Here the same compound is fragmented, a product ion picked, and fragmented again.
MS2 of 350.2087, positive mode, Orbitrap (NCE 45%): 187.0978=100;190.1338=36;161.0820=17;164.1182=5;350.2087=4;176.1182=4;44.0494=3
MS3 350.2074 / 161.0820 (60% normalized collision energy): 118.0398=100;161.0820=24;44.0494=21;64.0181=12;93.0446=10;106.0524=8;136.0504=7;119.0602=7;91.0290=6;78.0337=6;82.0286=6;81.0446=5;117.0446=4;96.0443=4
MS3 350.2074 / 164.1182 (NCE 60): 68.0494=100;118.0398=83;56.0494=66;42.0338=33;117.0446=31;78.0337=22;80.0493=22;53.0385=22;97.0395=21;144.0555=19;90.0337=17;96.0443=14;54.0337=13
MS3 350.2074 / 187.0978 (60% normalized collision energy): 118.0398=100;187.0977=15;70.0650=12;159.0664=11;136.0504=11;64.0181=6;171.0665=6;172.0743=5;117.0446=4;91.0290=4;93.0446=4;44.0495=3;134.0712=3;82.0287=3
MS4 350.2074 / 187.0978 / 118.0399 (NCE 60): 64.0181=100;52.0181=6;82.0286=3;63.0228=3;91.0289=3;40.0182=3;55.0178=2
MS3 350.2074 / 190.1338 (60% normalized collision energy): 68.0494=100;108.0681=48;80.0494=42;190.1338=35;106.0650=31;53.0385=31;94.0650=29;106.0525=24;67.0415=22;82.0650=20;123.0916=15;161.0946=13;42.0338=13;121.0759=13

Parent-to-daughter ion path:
C19H24N7+, minus C11H15N3 gives C8H9N4+
C19H24N7+, minus C10H10N4 gives C9H14N3+
C19H24N7+, minus C9H13N3 gives C10H11N4+, minus C4H7N gives C6H4N3+
C19H24N7+, minus C8H8N4 gives C11H16N3+
1. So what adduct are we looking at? [M+H]+
2. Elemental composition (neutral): C19H23N7
3. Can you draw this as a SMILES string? Cc1nc(C2CC2)nc(N2CCN(c3ncnc4[nH]ccc34)CC2)c1C
